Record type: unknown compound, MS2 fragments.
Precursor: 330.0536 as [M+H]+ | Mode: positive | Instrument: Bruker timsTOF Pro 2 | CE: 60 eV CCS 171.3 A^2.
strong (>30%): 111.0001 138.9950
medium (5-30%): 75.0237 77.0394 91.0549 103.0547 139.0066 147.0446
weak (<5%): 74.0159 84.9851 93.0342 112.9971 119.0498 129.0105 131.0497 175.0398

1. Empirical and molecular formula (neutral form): C17H12ClNO4
2. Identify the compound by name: 3-{[(2-chlorophenyl)formamido]methyl}-1-benzofuran-2-carboxylic acid
3. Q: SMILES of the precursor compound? o1c(C(=O)O)c(CNC(=O)c2ccccc2Cl)c2ccccc12
